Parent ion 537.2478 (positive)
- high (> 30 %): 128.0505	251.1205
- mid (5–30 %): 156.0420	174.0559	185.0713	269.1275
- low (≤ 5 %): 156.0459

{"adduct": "[2M+H]+", "formula": "C16H16N2O2", "fragments": "269.1275 C16H17N2O2+, 185.0713 C11H9N2O+, 156.0459 C10H6NO+, 128.0505 C9H6N+", "groups": "amide, alcohol, benzene ring, pyridine, pyrrolidine", "smiles": "O=C(c1nccc2ccccc12)N1CC(O)C2(CC2)C1", "name": "5-(isoquinoline-1-carbonyl)-5-azaspiro[2.4]heptan-7-ol", "instrument": "Bruker timsTOF Pro 2", "collision_energy": "60 eV", "ccs": "225.6"}
